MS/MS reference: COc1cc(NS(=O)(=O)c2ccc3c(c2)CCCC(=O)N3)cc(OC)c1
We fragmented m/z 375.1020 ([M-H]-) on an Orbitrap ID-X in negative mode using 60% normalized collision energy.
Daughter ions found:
65.998 : 6.0; 145.054 : 6.8 <C9H7NO->; 152.072 : 8.4 <C8H10NO2->; 160.077 : 12.3 <C10H10NO->; 171.093 : 6.8; 186.093 : 10.6; 198.093 : 5.9; 210.093 : 7.3; 253.063 : 20.5; 254.083 : 36.1; 280.087 : 7.8; 281.094 : 100.0.
